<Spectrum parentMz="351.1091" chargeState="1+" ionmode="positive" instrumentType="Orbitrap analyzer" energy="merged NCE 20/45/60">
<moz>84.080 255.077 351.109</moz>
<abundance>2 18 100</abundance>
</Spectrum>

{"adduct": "[M+Na]+", "neutral_mass": "328.1205", "formula": "C13H20N4O4S", "smiles": "CN(CC(=O)N1CCCC(Oc2cccnn2)C1)S(C)(=O)=O"}
